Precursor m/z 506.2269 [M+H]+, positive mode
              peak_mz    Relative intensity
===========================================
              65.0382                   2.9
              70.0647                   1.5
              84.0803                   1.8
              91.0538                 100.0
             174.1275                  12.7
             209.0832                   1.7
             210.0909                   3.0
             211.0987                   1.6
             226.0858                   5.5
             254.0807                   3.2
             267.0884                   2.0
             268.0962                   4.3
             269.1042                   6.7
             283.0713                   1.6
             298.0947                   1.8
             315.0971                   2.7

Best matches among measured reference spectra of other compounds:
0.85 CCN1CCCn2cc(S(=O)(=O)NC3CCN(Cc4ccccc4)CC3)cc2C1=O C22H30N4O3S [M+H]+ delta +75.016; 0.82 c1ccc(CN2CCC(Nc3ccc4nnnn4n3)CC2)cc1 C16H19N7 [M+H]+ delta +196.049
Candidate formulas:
C18H37F2N5O5S2 (-1.6 ppm), C28H31N3O6 (-3.3 ppm), C20H31F3N7O3P (+3.6 ppm), C21H39ClF2NO6P (+4.9 ppm); 131 CHNOPSFCl formulas within 5 ppm
What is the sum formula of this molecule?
C28H31N3O6
Which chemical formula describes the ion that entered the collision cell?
C28H32N3O6+
Structurally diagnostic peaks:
91.0538 = benzyl/tropylium
Can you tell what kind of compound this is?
Benzylpiperidines
Which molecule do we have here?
Benidipine
Tentative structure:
COC(=O)C1=C(C)NC(C)=C(C(=O)OC2CCCN(Cc3ccccc3)C2)C1c1cccc([N+](=O)[O-])c1
Instrument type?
Orbitrap ID-X
Which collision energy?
NCE 60%
